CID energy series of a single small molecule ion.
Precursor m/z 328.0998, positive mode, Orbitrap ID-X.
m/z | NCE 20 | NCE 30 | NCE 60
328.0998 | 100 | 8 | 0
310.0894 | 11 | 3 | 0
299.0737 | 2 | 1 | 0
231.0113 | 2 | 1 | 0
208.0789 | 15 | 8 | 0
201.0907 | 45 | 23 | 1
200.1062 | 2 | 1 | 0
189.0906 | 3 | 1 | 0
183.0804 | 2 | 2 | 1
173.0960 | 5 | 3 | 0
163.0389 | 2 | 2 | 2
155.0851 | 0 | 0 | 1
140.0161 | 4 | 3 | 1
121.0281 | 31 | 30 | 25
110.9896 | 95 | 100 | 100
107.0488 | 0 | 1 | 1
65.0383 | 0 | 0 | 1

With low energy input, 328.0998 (C18H18NO3S+) is the prominent product ion; with high energy input, 110.9896 (C5H3OS+) is.
Adduct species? [M+H]+
Empirical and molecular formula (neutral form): C18H17NO3S
What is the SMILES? O=C1CC2(CCN(C(=O)c3cccs3)CC2)Oc2ccccc21
